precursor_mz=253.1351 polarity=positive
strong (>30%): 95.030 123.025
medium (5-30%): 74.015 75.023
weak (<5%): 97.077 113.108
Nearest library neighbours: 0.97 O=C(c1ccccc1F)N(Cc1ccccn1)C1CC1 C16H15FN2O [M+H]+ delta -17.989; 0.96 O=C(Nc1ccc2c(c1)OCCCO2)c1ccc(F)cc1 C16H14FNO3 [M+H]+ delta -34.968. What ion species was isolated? [M+H]+. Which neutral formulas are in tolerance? C14H21O2P (-0.4 ppm), C13H17FN2O2 (+1.7 ppm), C6H14F2N8O (+7.8 ppm); 12 CHNOPSFCl formulas within 10 ppm. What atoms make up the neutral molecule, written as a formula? C13H17FN2O2. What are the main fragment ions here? 123.025 C7H4FO+; 95.030 C6H4F+; 75.023 C6H3+. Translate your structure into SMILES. CC(C)C(=O)NCCNC(=O)c1ccc(F)cc1. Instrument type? Bruker timsTOF Pro 2. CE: 60 eV. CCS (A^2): 159.2.
